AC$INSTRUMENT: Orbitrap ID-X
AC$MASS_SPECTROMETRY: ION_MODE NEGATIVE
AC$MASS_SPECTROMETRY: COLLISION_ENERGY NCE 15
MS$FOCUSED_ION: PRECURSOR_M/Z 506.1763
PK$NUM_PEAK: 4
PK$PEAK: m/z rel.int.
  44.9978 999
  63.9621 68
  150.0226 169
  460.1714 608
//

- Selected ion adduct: [M+HCOO]-
- Empirical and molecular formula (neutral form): C23H28FN3O4S
- Product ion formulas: 460.1714 C23H27FN3O4S-, 150.0226 C4H8NO3S-, 63.9621 O2S-
- What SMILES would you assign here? c1(CNC(=O)N2CCCC2c2ccc(F)cc2)ccccc1CS(=O)(=O)N1CCOCC1
